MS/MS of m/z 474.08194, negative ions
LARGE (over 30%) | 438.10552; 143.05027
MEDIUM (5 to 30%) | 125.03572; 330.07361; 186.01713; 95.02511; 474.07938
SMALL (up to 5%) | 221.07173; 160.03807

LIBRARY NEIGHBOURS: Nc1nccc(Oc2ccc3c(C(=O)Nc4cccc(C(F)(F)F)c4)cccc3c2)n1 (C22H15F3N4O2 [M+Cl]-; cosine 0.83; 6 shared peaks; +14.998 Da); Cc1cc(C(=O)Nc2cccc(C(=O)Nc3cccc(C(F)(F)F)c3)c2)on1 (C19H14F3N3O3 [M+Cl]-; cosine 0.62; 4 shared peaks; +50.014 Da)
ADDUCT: [M+Cl]-
CANDIDATE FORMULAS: C14H24F3NO9S (+0.3 ppm), C13H23ClFN9OS2 (-3.2 ppm), C18H22ClF4N3OS (+3.9 ppm), C23H16F3N3O3 (-4.2 ppm); 126 CHNOPSFCl formulas within 5 ppm
FORMULA: C23H16F3N3O3
FRAGMENTS: 438.10552 C23H15F3N3O3-; 143.05027 C10H7O-; 125.03572 C5H5N2O2-
SMILES: O=C(Nc1cccc(C(F)(F)F)c1)c1cccc2cc(Oc3cc(CO)ncn3)ccc12
INSTRUMENT: Orbitrap ID-X, MSn scans merged into one pseudo-MS2
COLLISION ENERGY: NCE 15/20/40/60 merged
